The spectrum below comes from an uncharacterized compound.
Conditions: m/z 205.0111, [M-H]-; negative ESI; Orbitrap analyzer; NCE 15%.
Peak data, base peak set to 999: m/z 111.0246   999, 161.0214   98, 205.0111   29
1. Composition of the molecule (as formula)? C8H5F3O3
2. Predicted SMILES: O=C(O)c1ccc(F)cc1OC(F)F
3. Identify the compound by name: 2-(difluoromethoxy)-4-fluorobenzoic acid
